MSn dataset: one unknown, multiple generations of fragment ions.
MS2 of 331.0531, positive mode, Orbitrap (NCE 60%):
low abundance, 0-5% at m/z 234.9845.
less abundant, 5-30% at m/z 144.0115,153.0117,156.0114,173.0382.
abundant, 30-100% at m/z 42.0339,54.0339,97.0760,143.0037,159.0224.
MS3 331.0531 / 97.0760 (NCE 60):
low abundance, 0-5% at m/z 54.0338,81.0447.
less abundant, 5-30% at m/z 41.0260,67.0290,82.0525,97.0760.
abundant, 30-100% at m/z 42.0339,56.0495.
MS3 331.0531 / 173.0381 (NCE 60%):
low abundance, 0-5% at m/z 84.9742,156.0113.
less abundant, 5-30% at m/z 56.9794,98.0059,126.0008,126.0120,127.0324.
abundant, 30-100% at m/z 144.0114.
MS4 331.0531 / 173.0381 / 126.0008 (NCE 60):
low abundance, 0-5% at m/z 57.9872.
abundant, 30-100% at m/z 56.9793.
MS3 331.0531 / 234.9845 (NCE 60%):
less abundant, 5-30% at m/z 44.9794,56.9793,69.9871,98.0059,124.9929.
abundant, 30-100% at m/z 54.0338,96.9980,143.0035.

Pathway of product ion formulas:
C11H15N4O4S2+, minus C6H6N2O4S2 gives C5H9N2+
C11H15N4O4S2+, minus C5H6N2O2S gives C6H9N2O2S+, minus CH5NO gives C5H4NOS+
C11H15N4O4S2+, minus C5H8N2 gives C6H7N2O4S2+
Adduct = [M+H]+
Formula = C11H14N4O4S2
Smiles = O=C(O)c1csc(CCNS(=O)(=O)c2c(C)n[nH]c2C)n1
